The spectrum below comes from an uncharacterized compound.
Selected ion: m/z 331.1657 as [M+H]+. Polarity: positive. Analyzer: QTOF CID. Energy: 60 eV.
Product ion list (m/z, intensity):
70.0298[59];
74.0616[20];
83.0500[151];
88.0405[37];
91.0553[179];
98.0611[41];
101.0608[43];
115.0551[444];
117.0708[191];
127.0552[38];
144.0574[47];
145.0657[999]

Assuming [M+H]+, what neutral mass results? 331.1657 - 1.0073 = 330.1584 Da.
Candidates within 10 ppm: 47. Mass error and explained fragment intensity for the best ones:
C11H22N8O2S -0.7 ppm, 95%
C18H22N2O4 +1.4 ppm, 99%
C12H23N6O3P +4.5 ppm, 95%
C11H19FN8O3 +6.1 ppm, 97%
C16H19FN6O -6.1 ppm, 96%
Since C18H22N2O4 explains more fragment intensity than any rival, it was chosen (+1.4 ppm, RDBE 9).
Fragment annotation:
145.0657 C10H9O+, loss of C8H14N2O3
117.0708 C9H9+, loss of C9H14N2O4
115.0551 C9H7+, loss of C9H16N2O4
91.0553 C7H7+, loss of C11H16N2O4
83.0500 C5H7O+, loss of C13H16N2O3
Annotated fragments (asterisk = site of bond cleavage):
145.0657 *Cc1c(C)oc2ccccc12
83.0500 *CC1(*)CCOC1
Best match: Cc1oc2ccccc2c1CNC(=O)N1CCOC2(CCOC2)C1 [C18H22N2O4]
